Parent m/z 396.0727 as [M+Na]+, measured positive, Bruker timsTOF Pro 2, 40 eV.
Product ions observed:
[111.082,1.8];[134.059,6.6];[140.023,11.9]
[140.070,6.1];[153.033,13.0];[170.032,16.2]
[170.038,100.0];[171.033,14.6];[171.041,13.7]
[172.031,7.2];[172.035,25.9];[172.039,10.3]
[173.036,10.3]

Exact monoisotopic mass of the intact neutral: 373.0829
Formula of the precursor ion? C18H16ClN3NaO4+
What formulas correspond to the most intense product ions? 170.038 C8H9ClNO+; 134.059 C8H8NO+
m/z 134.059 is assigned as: C8H8NO+
Going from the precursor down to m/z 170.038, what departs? C10H7N2NaO3
Suggest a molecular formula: C18H16ClN3O4
Total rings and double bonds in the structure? 12
Which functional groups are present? alcohol, aniline nitrogen, benzene ring, aryl chloride
Can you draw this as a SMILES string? OCc1ccc(Cl)c(NCc2noc(C3COc4ccccc4O3)n2)c1
